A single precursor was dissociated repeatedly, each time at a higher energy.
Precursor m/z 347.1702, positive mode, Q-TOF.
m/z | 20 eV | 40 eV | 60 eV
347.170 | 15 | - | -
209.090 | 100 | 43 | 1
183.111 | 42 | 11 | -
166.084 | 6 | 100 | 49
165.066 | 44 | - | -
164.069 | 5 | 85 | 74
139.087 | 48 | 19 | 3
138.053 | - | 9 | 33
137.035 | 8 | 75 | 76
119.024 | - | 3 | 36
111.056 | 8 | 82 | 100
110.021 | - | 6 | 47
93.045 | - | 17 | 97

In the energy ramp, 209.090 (C8H12F3N2O+) starts as the base peak and 111.056 (C5H7N2O+) ends as it.
{"adduct": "[M+H]+", "fragments": "209.090 C8H12F3N2O+, 183.111 C7H14F3N2+, 166.084 C7H11F3N+, 165.066 C8H9N2O2+, 164.069 C7H9F3N+, 139.087 C7H11N2O+, 138.053 C5H7F3N+, 137.035 C6H5N2O2+", "formula": "C15H21F3N4O2", "smiles": "CCOc1ncccc1NC(=O)NCC1CCN(CC(F)(F)F)C1", "name": "1-(2-ethoxypyridin-3-yl)-3-{[1-(2,2,2-trifluoroethyl)pyrrolidin-3-yl]methyl}urea"}
